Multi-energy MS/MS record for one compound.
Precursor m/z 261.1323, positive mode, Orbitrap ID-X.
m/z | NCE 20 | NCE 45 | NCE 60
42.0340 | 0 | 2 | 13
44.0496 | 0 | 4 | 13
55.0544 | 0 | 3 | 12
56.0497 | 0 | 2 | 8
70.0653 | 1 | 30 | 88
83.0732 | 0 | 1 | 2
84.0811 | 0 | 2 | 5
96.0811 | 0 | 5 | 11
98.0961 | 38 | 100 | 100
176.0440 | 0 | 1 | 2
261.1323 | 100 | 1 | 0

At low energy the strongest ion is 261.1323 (C11H16F3N4+), but at high energy 98.0961 (C6H12N+) outgrows it.
ADDUCT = [M+H]+
FRAGMENTS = 98.0961 C6H12N+, 96.0811 C6H10N+, 70.0653 C4H8N+, 55.0544 C4H7+, 44.0496 C2H6N+, 42.0340 C2H4N+
FORMULA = C11H15F3N4
SMILES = C(Nc1nccc(C(F)(F)F)n1)C1CCCN1C
